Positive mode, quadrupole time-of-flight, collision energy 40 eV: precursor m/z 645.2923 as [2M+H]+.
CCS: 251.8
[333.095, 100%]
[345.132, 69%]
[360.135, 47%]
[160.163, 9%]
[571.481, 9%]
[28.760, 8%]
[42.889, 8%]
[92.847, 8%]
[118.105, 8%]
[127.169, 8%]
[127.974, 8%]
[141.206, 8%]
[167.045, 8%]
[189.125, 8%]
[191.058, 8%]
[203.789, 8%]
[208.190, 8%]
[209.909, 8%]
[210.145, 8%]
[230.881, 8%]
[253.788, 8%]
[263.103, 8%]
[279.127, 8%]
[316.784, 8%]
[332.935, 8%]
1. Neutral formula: C18H18N4O2
2. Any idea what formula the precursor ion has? C36H37N8O4+
3. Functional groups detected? amide; benzene ring
4. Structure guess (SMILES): CCOc1cccc(C(=O)Nc2cccc(-c3ncn(C)n3)c2)c1
